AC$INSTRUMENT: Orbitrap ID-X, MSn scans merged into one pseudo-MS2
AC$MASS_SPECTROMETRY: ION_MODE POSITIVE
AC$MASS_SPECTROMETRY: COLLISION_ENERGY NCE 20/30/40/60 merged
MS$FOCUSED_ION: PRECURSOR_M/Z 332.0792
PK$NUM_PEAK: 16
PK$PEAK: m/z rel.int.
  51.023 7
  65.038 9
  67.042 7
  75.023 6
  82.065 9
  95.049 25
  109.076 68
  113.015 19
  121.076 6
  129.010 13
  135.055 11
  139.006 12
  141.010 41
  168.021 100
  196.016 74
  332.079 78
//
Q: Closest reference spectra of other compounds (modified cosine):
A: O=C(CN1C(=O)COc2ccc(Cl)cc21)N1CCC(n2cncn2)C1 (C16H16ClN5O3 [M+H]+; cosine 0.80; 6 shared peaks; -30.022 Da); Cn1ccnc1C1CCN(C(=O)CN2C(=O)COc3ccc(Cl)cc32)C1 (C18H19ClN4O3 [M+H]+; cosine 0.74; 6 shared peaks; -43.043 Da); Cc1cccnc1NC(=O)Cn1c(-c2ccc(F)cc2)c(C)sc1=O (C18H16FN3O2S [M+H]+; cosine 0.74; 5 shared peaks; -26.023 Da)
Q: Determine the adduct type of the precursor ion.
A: [M+H]+
Q: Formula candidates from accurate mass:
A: C12H18ClF3NO2P (+1.0 ppm), C16H14ClN3O3 (-1.3 ppm), C12H12F3N5OS (+1.4 ppm); 36 CHNOPSFCl formulas within 5 ppm
Q: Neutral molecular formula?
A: C16H14ClN3O3
Q: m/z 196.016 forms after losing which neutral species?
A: C7H8N2O
Q: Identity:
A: 2-(6-chloro-3-oxo-2,3-dihydro-4H-1,4-benzoxazin-4-yl)-N-(4-methylpyridin-3-yl)acetamide
Q: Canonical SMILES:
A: Cc1ccncc1NC(=O)CN1C(=O)COc2ccc(Cl)cc21
